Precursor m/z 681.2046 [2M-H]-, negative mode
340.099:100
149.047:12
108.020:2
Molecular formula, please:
C15H15N7OS
How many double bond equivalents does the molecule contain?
12
SMILES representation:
CCc1cc2c(NCCc3nnc4c(=O)[nH]ccn34)ncnc2s1
MS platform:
Bruker timsTOF Pro 2
CE:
stepped 20/40/60 eV
Collision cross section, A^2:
243.4
